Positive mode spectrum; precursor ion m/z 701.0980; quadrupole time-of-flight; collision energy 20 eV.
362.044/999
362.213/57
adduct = [2M+Na]+
neutral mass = 339.0541
formula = C15H15Cl2N3O2
